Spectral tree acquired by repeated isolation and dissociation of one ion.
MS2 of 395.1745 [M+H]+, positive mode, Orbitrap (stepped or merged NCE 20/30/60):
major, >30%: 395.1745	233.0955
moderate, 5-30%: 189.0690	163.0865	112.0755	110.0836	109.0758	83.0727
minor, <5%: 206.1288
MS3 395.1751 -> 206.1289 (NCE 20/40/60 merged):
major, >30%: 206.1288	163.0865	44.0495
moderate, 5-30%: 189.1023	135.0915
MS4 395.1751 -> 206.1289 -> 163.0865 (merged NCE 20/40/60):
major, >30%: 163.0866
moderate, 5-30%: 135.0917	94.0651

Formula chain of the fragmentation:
C18H27N4O4S+ -(C7H11NO3S)-> C11H16N3O+ -(C2H5N)-> C9H11N2O+
formula	C18H26N4O4S
smiles	Cc1nn(CCNC(=O)C2CCN(S(C)(=O)=O)CC2)c(C)c1-c1ccco1
